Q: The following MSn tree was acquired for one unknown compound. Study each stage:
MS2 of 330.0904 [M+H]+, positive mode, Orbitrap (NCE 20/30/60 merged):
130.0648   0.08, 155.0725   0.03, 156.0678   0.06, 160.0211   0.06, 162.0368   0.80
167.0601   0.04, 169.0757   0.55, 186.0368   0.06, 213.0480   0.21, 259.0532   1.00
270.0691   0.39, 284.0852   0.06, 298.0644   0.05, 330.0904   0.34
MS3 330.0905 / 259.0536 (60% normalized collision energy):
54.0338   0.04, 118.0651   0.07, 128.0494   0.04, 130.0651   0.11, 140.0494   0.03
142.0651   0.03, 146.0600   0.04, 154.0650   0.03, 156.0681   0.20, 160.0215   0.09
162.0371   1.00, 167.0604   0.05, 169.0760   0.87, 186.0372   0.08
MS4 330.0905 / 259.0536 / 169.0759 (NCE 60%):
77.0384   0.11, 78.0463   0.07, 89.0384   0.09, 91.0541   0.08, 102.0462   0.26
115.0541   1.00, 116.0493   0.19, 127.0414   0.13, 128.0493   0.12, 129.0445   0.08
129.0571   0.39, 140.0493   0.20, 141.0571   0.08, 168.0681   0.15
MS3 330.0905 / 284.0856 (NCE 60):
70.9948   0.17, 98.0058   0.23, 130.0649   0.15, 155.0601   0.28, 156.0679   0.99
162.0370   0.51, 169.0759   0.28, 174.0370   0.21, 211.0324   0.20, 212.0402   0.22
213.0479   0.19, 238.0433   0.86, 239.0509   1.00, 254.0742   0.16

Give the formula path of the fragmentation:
C16H16N3O3S+, minus CH2O2 gives C15H14N3OS+
Give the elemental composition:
C16H15N3O3S
Which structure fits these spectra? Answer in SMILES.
COC(=O)CNC(=O)c1csc(-c2cc3ccccc3n2C)n1
